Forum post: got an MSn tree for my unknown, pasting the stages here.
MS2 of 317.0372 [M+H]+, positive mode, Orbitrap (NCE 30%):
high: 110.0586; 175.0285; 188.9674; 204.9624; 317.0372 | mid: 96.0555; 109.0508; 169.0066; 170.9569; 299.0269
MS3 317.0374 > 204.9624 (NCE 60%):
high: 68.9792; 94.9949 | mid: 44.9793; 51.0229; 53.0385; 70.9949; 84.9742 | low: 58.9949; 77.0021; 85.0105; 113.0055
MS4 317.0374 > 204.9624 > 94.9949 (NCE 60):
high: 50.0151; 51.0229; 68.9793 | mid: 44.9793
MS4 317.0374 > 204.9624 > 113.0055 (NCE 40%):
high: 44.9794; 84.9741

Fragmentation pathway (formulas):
C10H13N4O4S2+ -(C4H8N4)-> C6H5O4S2+ -(CH2O4S)-> C5H3S+
C10H13N4O4S2+ -(C4H8N4)-> C6H5O4S2+ -(CO3S)-> C5H5OS+
Neutral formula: C10H12N4O4S2. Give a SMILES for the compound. Cc1cc(S(=O)(=O)NCCc2ncn[nH]2)sc1C(=O)O.
